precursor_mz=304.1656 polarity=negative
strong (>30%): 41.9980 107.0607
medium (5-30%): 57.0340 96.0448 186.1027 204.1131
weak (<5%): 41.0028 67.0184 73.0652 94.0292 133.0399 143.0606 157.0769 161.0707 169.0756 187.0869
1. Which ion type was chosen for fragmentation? [M-H]-
2. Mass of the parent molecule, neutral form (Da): 305.1739
3. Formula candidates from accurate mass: C11H24ClN7O (-0.7 ppm), C9H20FN9O2 (+1.6 ppm), C16H26ClF2N (+2.3 ppm), C16H23N3O3 (-3.5 ppm), C14H22F3N3O (+4.5 ppm); 8 CHNOPSFCl formulas within 5 ppm
4. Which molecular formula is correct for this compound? C16H23N3O3
5. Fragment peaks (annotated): 204.1131 C11H14N3O-, 186.1027 C11H12N3-, 107.0607 C6H7N2-, 96.0448 C5H6NO-, 41.9980 CNO-
6. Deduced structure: CC(C)(C)OC(=O)N1CCC(C(=O)Nc2ccccc2N)C1
7. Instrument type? Orbitrap ID-X
8. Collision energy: 60% (normalized)
